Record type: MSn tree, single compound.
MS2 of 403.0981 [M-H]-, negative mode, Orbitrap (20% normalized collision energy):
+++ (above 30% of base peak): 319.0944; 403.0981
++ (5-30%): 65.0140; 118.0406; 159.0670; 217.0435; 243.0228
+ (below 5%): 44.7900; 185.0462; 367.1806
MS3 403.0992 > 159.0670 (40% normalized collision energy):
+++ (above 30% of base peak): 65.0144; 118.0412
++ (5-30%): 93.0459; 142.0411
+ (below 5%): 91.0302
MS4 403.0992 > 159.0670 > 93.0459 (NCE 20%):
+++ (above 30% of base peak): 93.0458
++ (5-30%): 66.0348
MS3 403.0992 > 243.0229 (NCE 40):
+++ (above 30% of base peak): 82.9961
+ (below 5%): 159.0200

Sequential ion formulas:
C20H15N6O2S- -(C8H8N4)-> C12H7N2O2S-
- Deduce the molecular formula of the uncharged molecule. C20H16N6O2S
- Can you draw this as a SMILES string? Nc1c(C(=O)Nc2cccc(NC(=O)c3cccs3)c2)cnn1-c1ccccn1
